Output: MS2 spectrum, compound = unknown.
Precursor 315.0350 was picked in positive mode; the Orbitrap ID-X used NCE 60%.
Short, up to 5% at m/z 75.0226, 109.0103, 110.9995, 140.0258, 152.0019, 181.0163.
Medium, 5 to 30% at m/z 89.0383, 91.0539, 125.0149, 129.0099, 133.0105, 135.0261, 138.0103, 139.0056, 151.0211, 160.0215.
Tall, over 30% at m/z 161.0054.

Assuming [M+H]+, subtracting the adduct gives 315.0350 - 1.0073 = 314.0277 Da for the neutral.
formula_candidates=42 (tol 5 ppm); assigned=C16H11ClN2OS; error=-1.1 ppm; rdbe=12
Explained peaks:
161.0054 C9H5OS+, loss of C7H7ClN2
160.0215 C9H6NS+, loss of C7H6ClNO
138.0103 C7H5ClN+, loss of C9H7NOS
135.0261 C8H7S+, loss of C8H5ClN2O
133.0105 C8H5S+, loss of C8H7ClN2O
Fragments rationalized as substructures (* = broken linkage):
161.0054 *C(=O)c1csc2ccccc12
138.0103 *N=Cc1cccc(Cl)c1
135.0261 *c1csc2ccccc12
133.0105 *c1csc2ccccc12
ID: O=C(NN=Cc1cccc(Cl)c1)c1csc2ccccc12  FORMULA: C16H11ClN2OS
